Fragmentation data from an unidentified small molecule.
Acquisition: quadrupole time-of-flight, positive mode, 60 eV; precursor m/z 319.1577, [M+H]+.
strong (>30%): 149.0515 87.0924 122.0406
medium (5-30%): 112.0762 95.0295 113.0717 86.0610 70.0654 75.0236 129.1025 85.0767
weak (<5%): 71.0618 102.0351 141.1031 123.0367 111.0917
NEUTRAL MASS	318.1492
PRECURSOR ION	C16H20FN4O2+
FRAGMENTS	149.0515 C8H6FN2+; 122.0406 C7H5FN+; 87.0924 C4H11N2+
FORMULA	C16H19FN4O2
RDBE	9
GROUPS	amide, aniline nitrogen, nitrile, benzene ring, piperazine, aryl fluoride
SMILES	C1CN(C(C)=O)CCN1C(=O)CCNc1ccc(F)cc1C#N
NAME	2-{[3-(4-acetylpiperazin-1-yl)-3-oxopropyl]amino}-5-fluorobenzonitrile
